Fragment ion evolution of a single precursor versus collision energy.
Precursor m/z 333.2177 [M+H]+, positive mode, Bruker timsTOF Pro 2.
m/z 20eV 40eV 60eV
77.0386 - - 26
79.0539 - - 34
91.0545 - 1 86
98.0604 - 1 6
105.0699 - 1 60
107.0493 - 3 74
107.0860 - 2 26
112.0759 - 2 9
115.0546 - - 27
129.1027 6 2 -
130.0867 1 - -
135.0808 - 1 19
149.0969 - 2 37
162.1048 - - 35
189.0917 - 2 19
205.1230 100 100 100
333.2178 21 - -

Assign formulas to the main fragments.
205.1230 C13H17O2+; 189.0917 C12H13O2+; 162.1048 C11H14O+; 135.0808 C9H11O+; 115.0546 C9H7+; 107.0860 C8H11+; 105.0699 C8H9+; 91.0545 C7H7+
Which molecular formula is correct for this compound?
C19H28N2O3
Putative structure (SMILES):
CC(C)c1cc(C(=O)NC2CCC(=O)N(C)C2)c(O)c(C(C)C)c1
